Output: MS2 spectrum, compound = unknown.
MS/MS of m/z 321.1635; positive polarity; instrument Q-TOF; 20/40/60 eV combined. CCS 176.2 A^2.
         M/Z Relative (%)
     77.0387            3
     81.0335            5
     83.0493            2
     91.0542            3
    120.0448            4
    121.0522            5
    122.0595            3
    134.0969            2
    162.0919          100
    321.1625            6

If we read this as [M+H]+, the neutral should be 321.1635 - 1.0073 = 320.1562 Da.
34 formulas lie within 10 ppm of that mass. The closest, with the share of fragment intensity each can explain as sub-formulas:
C17H24N2O2S +1.2 ppm, 100%
C12H19F3N6O -3.2 ppm, 100%
C12H25ClN6S +3.8 ppm, 100%
C13H20N8S +9.6 ppm, 100%
Product-ion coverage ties C17H24N2O2S with C13H20N8S; formula assigned as C17H24N2O2S (+1.2 ppm, RDBE 7).
Explaining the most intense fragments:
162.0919 C10H12NO+, loss of C7H13NOS
121.0522 C7H7NO+, loss of C10H18NOS
120.0448 C7H6NO+, loss of C10H19NOS
91.0542 C7H7+, loss of C10H18N2O2S
81.0335 C5H5O+, loss of C12H20N2OS
Substructure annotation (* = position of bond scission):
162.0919 *C(=O)c1cc(C)n(C2CC2)c1C
121.0522 *C(=O)c1cc(C)n(*)c1C
120.0448 *C(=O)c1cc(C)n(*)c1C
81.0335 *C1CCOCC1*
This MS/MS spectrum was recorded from Cc1cc(C(=O)N2CCSC3COCCC32)c(C)n1C1CC1, which has the formula C17H24N2O2S.
